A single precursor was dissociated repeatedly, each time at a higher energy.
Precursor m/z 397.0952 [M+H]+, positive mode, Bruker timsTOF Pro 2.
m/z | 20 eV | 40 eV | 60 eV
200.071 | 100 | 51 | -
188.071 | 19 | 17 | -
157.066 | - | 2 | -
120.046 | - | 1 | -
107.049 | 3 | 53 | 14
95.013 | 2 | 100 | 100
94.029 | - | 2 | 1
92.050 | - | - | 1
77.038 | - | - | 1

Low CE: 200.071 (C12H10NO2+) most intense. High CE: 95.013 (C5H3O2+) most intense.
Fragments: 200.071 C12H10NO2+; 188.071 C11H10NO2+; 107.049 C7H7O+; 95.013 C5H3O2+
Formula: C21H17ClN2O4
Smiles: O=C(Nc1ccc(CNC(=O)C2Cc3cc(Cl)ccc3O2)cc1)c1ccco1
